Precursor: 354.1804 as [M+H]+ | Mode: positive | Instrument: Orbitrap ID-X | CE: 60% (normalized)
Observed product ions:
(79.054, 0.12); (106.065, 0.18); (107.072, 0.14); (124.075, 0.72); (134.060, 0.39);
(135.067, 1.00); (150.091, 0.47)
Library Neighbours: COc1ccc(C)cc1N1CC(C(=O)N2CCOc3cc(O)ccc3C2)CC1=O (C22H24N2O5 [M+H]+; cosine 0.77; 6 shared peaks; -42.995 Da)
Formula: C20H23N3O3
Fragments: 150.091 C9H12NO+, 135.067 C8H9NO+, 134.060 C8H8NO+
Groups: amide; lactam; methoxy; benzene ring; pyridine
Smiles: COc1ccc(C)cc1N1CC(C(=O)NCc2cccc(C)n2)CC1=O
